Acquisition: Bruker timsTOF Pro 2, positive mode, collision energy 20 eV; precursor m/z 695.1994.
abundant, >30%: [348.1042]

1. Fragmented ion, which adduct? [2M+H]+
2. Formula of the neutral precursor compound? C18H15F2NO4
3. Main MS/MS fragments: 348.1042 C18H16F2NO4+
